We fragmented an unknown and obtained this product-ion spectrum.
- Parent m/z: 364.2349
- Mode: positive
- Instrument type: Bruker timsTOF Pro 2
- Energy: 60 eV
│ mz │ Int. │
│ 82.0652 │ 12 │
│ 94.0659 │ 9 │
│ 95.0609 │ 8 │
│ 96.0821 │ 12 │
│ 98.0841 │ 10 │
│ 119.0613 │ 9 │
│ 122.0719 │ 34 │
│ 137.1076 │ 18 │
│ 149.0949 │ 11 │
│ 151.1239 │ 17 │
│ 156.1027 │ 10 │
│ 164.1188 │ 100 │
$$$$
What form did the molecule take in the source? [M+H]+
Monoisotopic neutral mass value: 363.2270
What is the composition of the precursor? C18H30N5O3+
Base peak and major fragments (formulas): 164.1188 C9H14N3+; 156.1027 C8H14NO2+; 151.1239 C9H15N2+; 137.1076 C8H13N2+; 122.0719 C6H8N3+; 98.0841 C5H10N2+; 96.0821 C6H10N+; 82.0652 C5H8N+
m/z 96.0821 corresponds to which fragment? C6H10N+
Which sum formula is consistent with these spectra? C18H29N5O3
Structural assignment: CCOCC(=O)N1CCN(C2CCCN(c3cc(C)nn3C)C2=O)CC1
